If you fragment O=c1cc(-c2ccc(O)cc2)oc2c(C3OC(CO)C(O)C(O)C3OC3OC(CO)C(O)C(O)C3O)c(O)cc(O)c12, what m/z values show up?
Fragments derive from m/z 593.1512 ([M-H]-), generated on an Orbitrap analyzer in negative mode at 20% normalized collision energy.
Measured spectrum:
413.0859(1.00),
593.1495(0.85),
293.0441(0.40),
89.0241(0.23),
59.0135(0.16),
101.0242(0.14),
119.0345(0.13),
71.0136(0.08),
113.0245(0.06)
